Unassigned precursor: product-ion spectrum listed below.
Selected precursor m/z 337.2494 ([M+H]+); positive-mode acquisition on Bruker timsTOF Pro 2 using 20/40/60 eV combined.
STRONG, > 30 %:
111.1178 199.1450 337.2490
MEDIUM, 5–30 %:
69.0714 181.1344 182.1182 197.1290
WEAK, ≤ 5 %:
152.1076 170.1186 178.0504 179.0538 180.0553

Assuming [M+H]+, subtracting the adduct gives 337.2494 - 1.0073 = 336.2421 Da for the neutral.
16 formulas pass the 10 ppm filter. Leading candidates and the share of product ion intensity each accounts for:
C12H32N8OS +0.4 ppm, 93%
C19H32N2O3 +2.5 ppm, 97%
C13H33N6O2P +5.5 ppm, 86%
Highest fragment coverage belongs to C19H32N2O3, which deviates by +2.5 ppm and has RDBE 5.
Peak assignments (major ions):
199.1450 C10H19N2O2+, loss of C9H14O
182.1182 C10H16NO2+, loss of C9H17NO
181.1344 C10H17N2O+, loss of C9H16O2
111.1178 C8H15+, loss of C11H18N2O3
69.0714 C5H9+, loss of C14H24N2O3
It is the C19H32N2O3 compound drawn as C1(C(N)=O)CCOC1C1CCN(C(=O)C2(C)CCCCCC2)CC1.
